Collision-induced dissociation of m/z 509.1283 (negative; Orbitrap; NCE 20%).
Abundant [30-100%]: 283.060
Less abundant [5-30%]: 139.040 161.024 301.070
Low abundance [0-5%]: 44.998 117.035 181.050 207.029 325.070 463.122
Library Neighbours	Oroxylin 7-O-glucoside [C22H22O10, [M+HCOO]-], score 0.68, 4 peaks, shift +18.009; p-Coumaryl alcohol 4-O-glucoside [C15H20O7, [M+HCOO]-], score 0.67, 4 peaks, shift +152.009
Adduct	[M+HCOO]-
Neutral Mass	464.1319
Candidate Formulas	C27H20N4O2S (-1.3 ppm), C22H24O11 (-3.8 ppm), C19H27ClF2N4OS2 (+3.9 ppm), C18H21ClN8O5 (-4.8 ppm), C19H24F3N2O6P (-5.0 ppm); 179 CHNOPSFCl formulas within 5 ppm
Formula	C22H24O11
Rdbe	11
Class	Organooxygen compounds / Carbohydrates and carbohydrate conjugates
Groups	phenol, alcohol, methoxy, glycoside, benzene ring
Smiles	COc1cc(O)c2c(=O)cc(C3(O)C=CC(OC4OC(CO)C(O)C(O)C4O)C=C3)oc2c1
